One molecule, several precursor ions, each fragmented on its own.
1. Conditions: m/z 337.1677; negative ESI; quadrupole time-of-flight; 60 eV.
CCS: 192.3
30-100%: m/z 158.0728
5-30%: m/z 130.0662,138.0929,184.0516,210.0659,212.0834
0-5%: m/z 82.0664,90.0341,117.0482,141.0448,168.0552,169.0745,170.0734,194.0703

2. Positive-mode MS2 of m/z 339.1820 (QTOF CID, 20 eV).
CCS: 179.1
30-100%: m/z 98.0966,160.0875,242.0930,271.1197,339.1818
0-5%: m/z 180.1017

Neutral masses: 338.1750 from 337.1677 as [M-H]-, 338.1747 from 339.1820 as [M+H]+.
- Formula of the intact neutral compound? C19H22N4O2
- Main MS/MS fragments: from the [M-H]- precursor, 212.0834 C12H10N3O-, 184.0516 C10H6N3O-, 158.0728 C9H8N3-, 138.0929 C8H12NO-, 130.0662 C9H8N-
- What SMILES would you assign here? c1cc(-c2cccc(NC(=O)C3CC(=O)N(C4CCCC4)C3)c2)[nH]n1
